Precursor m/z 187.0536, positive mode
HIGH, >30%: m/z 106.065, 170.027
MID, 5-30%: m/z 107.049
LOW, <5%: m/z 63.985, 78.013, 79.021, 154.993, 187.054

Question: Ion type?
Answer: [M+H]+
Question: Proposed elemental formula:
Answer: C7H10N2O2S
Question: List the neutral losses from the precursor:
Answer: H3N (ammonia) to 170.027
Question: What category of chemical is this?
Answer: Benzene and substituted derivatives / Benzenesulfonamides
Question: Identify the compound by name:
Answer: mafenide
Question: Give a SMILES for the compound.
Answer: C(N)c1ccc(S(N)(=O)=O)cc1
Question: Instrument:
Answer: Orbitrap ID-X
Question: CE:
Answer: NCE 20%
